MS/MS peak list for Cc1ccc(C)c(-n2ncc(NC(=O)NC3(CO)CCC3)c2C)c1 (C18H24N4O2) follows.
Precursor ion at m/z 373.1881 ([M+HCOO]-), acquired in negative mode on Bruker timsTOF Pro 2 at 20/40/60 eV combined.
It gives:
327.182 100 "C18H23N4O2-"
126.056 61 "C6H8NO2-"
98.024 10 "C4H4NO2-"
